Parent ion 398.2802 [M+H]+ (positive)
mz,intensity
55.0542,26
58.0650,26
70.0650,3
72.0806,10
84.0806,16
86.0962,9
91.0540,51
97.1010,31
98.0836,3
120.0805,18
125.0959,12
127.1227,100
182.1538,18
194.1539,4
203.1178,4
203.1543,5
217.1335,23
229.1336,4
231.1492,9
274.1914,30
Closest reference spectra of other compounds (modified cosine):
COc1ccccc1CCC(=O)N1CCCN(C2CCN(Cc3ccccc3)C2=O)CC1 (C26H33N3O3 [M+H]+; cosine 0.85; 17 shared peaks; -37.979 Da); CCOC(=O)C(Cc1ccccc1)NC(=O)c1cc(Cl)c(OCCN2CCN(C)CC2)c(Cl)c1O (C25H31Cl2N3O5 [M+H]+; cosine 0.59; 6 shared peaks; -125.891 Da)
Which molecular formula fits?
C24H35N3O2
Formula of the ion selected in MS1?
C24H36N3O2+
Key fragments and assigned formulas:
274.1914 C16H24N3O+; 127.1227 C7H15N2+; 97.1010 C7H13+; 91.0540 C7H7+; 58.0650 C3H8N+
The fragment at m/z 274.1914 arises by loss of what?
C8H12O
Contained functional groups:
amide; lactam; tertiary amine; benzene ring
Structure, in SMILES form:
C1(N2CCCN(C(=O)CC3CCCCC3)CC2)CCN(Cc2ccccc2)C1=O
Instrument:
Orbitrap ID-X
Collision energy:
NCE 60
